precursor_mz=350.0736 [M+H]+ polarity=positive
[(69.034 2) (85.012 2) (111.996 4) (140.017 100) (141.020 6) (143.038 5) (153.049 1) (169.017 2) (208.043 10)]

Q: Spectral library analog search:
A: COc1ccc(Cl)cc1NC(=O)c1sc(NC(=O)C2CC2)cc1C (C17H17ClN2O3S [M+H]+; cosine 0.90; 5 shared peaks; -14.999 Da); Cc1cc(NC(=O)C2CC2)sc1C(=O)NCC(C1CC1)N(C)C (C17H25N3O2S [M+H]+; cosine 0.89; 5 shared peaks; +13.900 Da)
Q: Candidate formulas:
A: C9H18F2N3O5PS (-2.8 ppm), C16H16ClN3O2S (+3.3 ppm), C15H18Cl2FNO3 (+4.4 ppm), C8H17F2N5O4S2 (-7.7 ppm), C10H21ClNO8P (-8.6 ppm); 105 CHNOPSFCl formulas within 10 ppm
Q: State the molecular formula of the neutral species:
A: C16H16ClN3O2S
Q: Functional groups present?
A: amide, pyridine, thiophene, aryl chloride
Q: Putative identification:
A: N-(5-chloropyridin-2-yl)-5-cyclopropaneamido-N,3-dimethylthiophene-2-carboxamide
Q: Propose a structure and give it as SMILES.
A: Cc1cc(NC(=O)C2CC2)sc1C(=O)N(C)c1ccc(Cl)cn1
Q: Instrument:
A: Bruker timsTOF Pro 2
Q: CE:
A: 40 eV
Q: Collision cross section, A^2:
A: 185.4
